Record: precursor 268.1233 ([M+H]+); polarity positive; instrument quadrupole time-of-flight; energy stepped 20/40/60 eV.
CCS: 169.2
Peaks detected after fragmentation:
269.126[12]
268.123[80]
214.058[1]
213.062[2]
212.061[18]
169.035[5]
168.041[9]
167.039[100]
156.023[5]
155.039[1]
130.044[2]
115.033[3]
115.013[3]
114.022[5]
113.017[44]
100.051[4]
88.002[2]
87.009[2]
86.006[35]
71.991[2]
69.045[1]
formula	C11H17N5OS
groups	amide, imidazole
smiles	c1(NCC(=O)NC(C)(C)C)nn2cc(C)nc2s1
